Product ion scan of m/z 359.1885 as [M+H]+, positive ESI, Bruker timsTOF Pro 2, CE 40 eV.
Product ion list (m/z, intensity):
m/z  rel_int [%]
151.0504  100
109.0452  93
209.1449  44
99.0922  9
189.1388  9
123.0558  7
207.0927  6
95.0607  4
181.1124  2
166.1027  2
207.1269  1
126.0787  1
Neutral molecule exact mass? 358.1805. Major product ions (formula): 209.1449 C12H18FN2+; 189.1388 C12H17N2+; 151.0504 C7H7N2O2+; 109.0452 C7H6F+; 99.0922 C5H11N2+. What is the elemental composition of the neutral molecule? C19H23FN4O2. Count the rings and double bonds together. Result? 10. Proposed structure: Cn1cccc(NC(=O)N2CCCN(Cc3ccc(F)cc3)CC2)c1=O.
